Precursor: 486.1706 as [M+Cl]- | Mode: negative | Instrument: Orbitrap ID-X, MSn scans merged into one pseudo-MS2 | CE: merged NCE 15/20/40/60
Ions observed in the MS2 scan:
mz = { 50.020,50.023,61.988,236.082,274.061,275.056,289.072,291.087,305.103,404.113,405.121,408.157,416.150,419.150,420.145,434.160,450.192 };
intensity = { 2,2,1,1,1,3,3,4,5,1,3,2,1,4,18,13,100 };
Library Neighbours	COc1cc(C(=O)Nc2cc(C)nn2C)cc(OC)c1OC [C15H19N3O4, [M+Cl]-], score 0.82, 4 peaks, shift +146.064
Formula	C27H25N5O2
Fragments	450.192 C27H24N5O2-; 434.160 C26H20N5O2-; 420.145 C25H18N5O2-; 419.150 C26H19N4O2-; 305.103 C17H13N4O2-
Neutral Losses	ClH (hydrogen chloride) to 450.192
Smiles	COc1ccc2c(Nc3cc(NC(=O)c4cccc(C(C)(C)C#N)c4)ccc3C)ncnc2c1
